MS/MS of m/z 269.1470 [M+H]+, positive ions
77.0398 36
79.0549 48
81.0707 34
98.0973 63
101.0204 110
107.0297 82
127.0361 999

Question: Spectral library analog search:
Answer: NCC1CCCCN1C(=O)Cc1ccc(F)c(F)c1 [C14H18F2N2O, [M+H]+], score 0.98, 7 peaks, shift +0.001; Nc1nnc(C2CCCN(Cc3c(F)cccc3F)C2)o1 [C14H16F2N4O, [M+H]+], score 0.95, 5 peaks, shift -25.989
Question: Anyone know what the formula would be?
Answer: C14H18F2N2O
Question: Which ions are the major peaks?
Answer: 127.0361 C7H5F2+, 98.0973 C6H12N+, 81.0707 C6H9+
Question: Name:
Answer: 1-[2-(aminomethyl)piperidin-1-yl]-2-(2,4-difluorophenyl)ethan-1-one
Question: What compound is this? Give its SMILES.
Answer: NCC1CCCCN1C(=O)Cc1ccc(F)cc1F
Question: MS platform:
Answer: Bruker timsTOF Pro 2
Question: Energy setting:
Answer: 60 eV
